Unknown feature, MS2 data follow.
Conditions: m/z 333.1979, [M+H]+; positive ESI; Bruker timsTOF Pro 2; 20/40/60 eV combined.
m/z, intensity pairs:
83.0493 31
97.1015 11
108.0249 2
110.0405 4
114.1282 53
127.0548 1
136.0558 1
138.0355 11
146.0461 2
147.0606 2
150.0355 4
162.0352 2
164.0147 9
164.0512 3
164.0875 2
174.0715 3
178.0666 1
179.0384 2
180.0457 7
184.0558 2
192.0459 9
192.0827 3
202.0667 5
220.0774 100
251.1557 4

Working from [M+H]+: M = 333.1979 - 1.0073 = 332.1906 Da.
My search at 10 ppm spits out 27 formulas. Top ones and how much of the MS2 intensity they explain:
C19H25FN2O2 +1.9 ppm, 97%
C9H23F3N8O2 +3.1 ppm, 69%
C14H26ClFN6 +4.4 ppm, 74%
Consensus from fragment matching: C19H25FN2O2 (+1.9 ppm error, RDBE 8).
Which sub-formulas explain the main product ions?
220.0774 C12H11FNO2+, loss of C7H15N
138.0355 C7H5FNO+, loss of C12H21NO
114.1282 C7H16N+, loss of C12H10FNO2
97.1015 C7H13+, loss of C12H13FN2O2
83.0493 C5H7O+, loss of C14H19FN2O
Best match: N-cycloheptyl-5-fluoro-2-(2-methylcyclopropaneamido)benzamide (C19H25FN2O2), SMILES CC1CC1C(=O)Nc1ccc(F)cc1C(=O)NC1CCCCCC1
